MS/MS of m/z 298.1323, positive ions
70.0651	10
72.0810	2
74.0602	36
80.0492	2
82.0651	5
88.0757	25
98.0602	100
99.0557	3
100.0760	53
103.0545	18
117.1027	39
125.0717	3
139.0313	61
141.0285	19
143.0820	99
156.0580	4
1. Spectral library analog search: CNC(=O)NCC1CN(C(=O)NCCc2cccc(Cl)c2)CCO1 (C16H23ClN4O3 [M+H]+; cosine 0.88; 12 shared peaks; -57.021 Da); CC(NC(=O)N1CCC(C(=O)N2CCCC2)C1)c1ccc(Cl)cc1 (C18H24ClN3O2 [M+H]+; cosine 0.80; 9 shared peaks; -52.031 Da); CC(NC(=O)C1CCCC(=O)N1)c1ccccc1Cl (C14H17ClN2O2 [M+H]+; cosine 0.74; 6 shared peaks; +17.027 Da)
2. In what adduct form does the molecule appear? [M+H]+
3. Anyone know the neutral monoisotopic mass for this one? 297.1244
4. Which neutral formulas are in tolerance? C9H17F2N5O4 (+0.5 ppm), C14H20ClN3O2 (+2.1 ppm), C10H18F3N5S (+5.1 ppm), C12H24FNO2S2 (+6.0 ppm), C11H24ClN3O2S (-9.3 ppm); 28 CHNOPSFCl formulas within 10 ppm
5. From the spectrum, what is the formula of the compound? C14H20ClN3O2
6. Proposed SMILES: c1cc(Cl)cc(CCNC(=O)NCC2CNCCO2)c1
7. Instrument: Bruker timsTOF Pro 2
8. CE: 40 eV
9. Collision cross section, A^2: 159.7
